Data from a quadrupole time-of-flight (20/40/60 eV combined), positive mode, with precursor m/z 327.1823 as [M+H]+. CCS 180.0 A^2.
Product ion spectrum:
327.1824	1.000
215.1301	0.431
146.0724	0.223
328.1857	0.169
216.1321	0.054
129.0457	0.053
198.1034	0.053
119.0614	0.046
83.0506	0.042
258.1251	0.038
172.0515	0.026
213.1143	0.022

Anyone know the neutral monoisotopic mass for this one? 326.1743
Precursor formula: C18H23N4O2+
Fragment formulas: 215.1301 C12H15N4+, 198.1034 C12H12N3+, 146.0724 C8H8N3+, 129.0457 C8H5N2+, 83.0506 C5H7O+
Determine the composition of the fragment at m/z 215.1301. C12H15N4+
Precursor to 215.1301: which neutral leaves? C6H8O2
Which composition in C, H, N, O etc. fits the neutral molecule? C18H22N4O2
Count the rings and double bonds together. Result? 10
Anyone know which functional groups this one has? amide; aniline nitrogen; benzene ring; pyrrolidine
State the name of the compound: 5-methyl-N-[3-(pyrrolidin-1-yl)quinoxalin-2-yl]oxolane-3-carboxamide
Enter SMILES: CC1CC(C(=O)Nc2nc3ccccc3nc2N2CCCC2)CO1
